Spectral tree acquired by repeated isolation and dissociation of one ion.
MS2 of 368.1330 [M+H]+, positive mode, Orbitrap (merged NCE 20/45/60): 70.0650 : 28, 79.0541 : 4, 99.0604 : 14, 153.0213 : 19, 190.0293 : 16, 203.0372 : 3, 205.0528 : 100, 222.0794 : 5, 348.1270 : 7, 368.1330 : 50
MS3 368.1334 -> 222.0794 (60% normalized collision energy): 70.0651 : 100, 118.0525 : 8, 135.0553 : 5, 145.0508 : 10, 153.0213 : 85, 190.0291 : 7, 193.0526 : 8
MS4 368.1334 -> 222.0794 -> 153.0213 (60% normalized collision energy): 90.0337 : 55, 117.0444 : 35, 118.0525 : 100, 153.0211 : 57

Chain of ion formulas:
C18H21ClF2N3O+ -(C7H8F2O)-> C11H13ClN3+ -(C4H7N)-> C7H6ClN2+
Determine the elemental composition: C18H20ClF2N3O
Any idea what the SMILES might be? O=C(C1CCC(F)(F)CC1)N1CCCC1c1nc2ccc(Cl)cc2[nH]1
